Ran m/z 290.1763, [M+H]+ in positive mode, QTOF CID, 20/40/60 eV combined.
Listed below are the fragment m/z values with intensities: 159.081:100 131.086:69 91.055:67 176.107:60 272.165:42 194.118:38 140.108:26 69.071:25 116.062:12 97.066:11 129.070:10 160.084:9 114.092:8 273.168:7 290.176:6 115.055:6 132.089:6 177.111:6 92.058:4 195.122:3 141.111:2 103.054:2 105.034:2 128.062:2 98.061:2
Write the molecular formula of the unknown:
C17H23NO3
Proposed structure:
CC(NC(=O)C1CCCC1)C(Cc1ccccc1)C(=O)O
